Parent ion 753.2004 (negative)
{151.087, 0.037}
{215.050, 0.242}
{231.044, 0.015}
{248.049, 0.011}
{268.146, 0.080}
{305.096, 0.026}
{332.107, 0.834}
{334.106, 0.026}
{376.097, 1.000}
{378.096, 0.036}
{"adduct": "[2M-H]-", "formula": "C17H19N3O5S", "fragments": "376.097 C17H18N3O5S-; 332.107 C16H18N3O3S-; 215.050 C8H11N2O3S-; 151.087 C8H11N2O-", "smiles": "O=C(O)c1cccc2c1N(S(=O)(=O)c1cnn(C3CCOCC3)c1)CC2", "name": "1-{[1-(oxan-4-yl)-1H-pyrazol-4-yl]sulfonyl}-2,3-dihydro-1H-indole-7-carboxylic acid", "instrument": "Bruker timsTOF Pro 2", "collision_energy": "stepped 20/40/60 eV", "ccs": "256.1"}
